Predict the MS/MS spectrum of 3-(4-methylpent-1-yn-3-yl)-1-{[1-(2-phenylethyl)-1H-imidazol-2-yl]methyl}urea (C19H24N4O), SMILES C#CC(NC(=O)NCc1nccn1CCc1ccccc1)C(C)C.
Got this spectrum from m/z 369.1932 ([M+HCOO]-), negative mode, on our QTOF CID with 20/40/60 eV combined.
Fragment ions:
96.0572,100 [C4H6N3-]; 139.0870,34 [C7H11N2O-]; 193.1071,7 [C9H13N4O-]; 219.1245,73 [C11H15N4O-]; 323.1933,3; 334.1745,2
